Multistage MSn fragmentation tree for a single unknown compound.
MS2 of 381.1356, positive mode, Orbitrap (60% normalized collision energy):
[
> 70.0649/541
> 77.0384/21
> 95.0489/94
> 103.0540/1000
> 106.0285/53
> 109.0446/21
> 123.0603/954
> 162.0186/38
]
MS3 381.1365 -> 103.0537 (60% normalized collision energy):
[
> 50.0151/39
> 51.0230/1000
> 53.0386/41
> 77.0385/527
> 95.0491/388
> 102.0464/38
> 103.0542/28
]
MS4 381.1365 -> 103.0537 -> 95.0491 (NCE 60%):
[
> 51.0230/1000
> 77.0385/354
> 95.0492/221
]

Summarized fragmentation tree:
C20H18FN4O3+ -(C12H11FN4O3)-> C8H7+
1. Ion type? [M+H]+
2. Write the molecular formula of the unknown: C20H17FN4O3
3. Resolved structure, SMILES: C1(=O)c2cc3nnn(CCc4cccc(F)c4)c(=O)c3cc2OCN1C1CC1
4. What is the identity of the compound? Tulrampator
